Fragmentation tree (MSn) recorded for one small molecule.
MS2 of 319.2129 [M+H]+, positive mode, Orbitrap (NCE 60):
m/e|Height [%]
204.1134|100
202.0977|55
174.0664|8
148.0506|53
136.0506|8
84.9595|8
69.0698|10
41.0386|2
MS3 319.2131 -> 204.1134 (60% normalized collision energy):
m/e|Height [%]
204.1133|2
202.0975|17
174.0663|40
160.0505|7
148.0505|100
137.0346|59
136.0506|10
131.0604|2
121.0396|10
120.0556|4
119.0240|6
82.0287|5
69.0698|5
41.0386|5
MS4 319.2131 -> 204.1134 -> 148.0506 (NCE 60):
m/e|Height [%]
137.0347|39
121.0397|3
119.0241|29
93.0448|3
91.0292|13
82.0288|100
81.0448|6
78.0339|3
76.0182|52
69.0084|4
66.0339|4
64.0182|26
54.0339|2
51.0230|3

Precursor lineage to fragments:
C17H27N4O2+ -(C6H13NO)-> C11H14N3O+ -(C4H8)-> C7H6N3O+
formula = C17H26N4O2
smiles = CCC1(O)CCN(C(=O)Nc2ccc(N3CCCCC3)nc2)C1
